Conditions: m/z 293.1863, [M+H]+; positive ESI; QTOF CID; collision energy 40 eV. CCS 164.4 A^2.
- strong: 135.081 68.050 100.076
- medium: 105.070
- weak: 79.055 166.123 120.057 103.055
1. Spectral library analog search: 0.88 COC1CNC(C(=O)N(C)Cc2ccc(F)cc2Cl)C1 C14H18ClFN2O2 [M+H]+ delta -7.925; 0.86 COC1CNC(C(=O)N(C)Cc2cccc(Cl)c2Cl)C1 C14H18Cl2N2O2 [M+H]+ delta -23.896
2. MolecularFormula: C16H24N2O3
3. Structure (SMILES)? COc1ccccc1CCN(C)C(=O)C1CC(OC)CN1
